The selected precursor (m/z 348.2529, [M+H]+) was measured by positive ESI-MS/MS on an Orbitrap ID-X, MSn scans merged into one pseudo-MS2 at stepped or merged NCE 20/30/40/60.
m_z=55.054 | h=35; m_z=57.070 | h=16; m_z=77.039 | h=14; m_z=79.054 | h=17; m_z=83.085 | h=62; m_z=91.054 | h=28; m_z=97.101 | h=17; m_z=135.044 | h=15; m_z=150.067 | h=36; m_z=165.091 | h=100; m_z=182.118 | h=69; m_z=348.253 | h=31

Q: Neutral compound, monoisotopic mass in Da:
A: 347.2460
Q: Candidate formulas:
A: C21H33NO3 (-1.2 ppm), C15H34N5O2P (+1.8 ppm), C14H33N7OS (-3.2 ppm); 7 CHNOPSFCl formulas within 5 ppm
Q: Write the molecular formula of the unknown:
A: C21H33NO3
Q: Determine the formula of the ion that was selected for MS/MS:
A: C21H34NO3+
Q: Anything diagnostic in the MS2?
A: 91.054 = benzyl/tropylium; 77.039 = phenyl; 57.070 = butyl cation
Q: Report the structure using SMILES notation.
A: CCCCC1CCC(C(=O)NCCc2ccc(OC)c(OC)c2)CC1
